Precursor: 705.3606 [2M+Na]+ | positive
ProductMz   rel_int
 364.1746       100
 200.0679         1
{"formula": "C18H23N5O2", "fragments": "364.1746 C18H23N5NaO2+", "instrument": "Bruker timsTOF Pro 2", "collision_energy": "20/40/60 eV combined", "ccs": "256.7"}
